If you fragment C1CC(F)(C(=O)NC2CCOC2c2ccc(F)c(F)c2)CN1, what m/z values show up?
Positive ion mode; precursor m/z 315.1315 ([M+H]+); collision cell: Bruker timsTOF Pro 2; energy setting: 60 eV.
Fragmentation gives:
peak_mz 88.057 | intensity 0.054; peak_mz 127.036 | intensity 1.000; peak_mz 133.046 | intensity 0.105; peak_mz 141.018 | intensity 0.075; peak_mz 145.046 | intensity 0.116; peak_mz 153.049 | intensity 0.065; peak_mz 164.044 | intensity 0.153; peak_mz 165.052 | intensity 0.083
